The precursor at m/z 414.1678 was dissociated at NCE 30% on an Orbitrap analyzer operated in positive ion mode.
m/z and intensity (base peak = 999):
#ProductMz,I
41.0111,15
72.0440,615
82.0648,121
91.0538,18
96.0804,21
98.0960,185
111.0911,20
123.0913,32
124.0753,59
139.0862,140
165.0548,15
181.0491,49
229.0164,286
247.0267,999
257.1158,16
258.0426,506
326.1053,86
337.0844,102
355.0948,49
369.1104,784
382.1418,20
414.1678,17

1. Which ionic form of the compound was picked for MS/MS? [M+H]+
2. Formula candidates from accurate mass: C14H20F5N7O2 (+1.6 ppm), C21H23F4NO3 (-2.1 ppm), C18H27N3O6S (-3.7 ppm), C17H33FNO3PS2 (-4.4 ppm); 68 CHNOPSFCl formulas within 5 ppm
3. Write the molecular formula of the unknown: C18H27N3O6S
4. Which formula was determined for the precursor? C18H28N3O6S+
5. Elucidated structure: COC(=O)c1ccc(OC)c(S(=O)(=O)NCC2CCN(C(=O)N(C)C)CC2)c1
